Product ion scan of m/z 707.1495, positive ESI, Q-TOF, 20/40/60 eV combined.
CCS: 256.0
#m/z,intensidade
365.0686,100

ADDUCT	[2M+Na]+
NEUTRAL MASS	342.0787
FORMULA	C16H14N4O3S
